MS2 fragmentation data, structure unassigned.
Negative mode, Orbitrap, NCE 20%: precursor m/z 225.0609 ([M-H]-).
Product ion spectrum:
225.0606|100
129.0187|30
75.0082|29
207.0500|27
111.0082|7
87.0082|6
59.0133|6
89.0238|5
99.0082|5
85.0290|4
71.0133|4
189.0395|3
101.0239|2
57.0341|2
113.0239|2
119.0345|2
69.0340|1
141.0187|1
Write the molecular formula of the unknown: C7H14O8. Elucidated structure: O=C(O)C(O)C(O)C(O)C(O)C(O)CO. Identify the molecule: Glucoheptonic acid.
